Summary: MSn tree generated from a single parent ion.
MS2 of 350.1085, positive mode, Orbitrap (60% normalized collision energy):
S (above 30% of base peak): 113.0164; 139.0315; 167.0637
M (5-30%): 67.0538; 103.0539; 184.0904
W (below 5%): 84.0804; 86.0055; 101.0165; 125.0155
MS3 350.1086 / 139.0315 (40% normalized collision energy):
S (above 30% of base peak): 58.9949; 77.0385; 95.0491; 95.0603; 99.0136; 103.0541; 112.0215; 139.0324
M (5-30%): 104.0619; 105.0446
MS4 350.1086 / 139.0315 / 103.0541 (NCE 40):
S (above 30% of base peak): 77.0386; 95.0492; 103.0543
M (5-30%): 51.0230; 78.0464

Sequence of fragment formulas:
C17H21ClN3OS+, minus C9H13N3OS gives C8H8Cl+, minus ClH gives C8H7+
Q: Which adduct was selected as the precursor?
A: [M+H]+
Q: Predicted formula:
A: C17H20ClN3OS
Q: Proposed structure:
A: O=C(CCc1cccc(Cl)c1)NCC1CCCN1c1nccs1
